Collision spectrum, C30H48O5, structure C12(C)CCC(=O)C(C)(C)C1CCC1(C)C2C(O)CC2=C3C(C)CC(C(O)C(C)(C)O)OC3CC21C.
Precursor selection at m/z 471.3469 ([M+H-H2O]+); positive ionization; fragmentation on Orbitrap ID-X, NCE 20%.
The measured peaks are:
187.147=12.4
297.220=10.1
339.267=100.0
381.278=7.8
411.100=8.5
